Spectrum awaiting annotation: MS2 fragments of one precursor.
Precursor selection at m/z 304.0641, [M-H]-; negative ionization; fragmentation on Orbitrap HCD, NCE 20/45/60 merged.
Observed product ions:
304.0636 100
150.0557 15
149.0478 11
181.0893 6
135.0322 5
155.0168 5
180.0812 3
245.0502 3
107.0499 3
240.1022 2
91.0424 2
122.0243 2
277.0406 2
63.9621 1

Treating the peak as [M-H]- leaves a neutral of 304.0641 + 1.0073 = 305.0714 Da.
Entry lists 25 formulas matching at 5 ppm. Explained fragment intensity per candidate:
C10H16ClN5O2S +0.2 ppm, 79%
C9H16N5O3PS +0.8 ppm, 93%
C8H12FN7O3S +2.4 ppm, 93%
C15H15NO4S -2.6 ppm, 95%
Parsimony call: C15H15NO4S (-2.6 ppm, RDBE 9) beats C9H16N5O3PS, which covers the fragments equally but needs more heteroatom kinds.
Fragment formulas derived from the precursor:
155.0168 C7H7O2S-, loss of C8H7NO2
150.0557 C8H8NO2-, loss of C7H6O2S
149.0478 C8H7NO2-, loss of C7H7O2S
135.0322 C7H5NO2-, loss of C8H9O2S
Substructure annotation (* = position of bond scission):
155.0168 *S(=O)(=O)c1ccc(C)cc1
150.0557 *Nc1cccc(C(=O)OC)c1
149.0478 *Nc1cccc(C(=O)OC)c1
135.0322 *Nc1cccc(C(=O)O*)c1
Solution: MSAB (C15H15NO4S), SMILES COC(=O)c1cccc(NS(=O)(=O)c2ccc(C)cc2)c1.
Compound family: Benzenoids > Benzene and substituted derivatives > Toluenes
